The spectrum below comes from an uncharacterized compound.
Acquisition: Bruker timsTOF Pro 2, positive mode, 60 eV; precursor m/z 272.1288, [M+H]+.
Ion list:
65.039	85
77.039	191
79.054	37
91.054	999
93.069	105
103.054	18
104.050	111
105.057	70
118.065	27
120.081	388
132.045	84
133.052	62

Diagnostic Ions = 77.039 = phenyl
Formula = C16H17NO3
Rdbe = 9
Groups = methoxy; carbamate; benzene ring
Smiles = COc1ccc(OC(=O)N(C)c2ccc(C)cc2)cc1
